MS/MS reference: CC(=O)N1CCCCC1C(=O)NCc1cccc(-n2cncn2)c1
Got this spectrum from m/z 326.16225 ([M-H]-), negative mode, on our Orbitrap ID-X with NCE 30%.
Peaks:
<pre>
146.07202; 27 C8H8N3-
152.07108; 50 C8H10NO2-
257.14020; 123 C14H17N4O-
284.15115; 1000 C15H18N5O-
</pre>
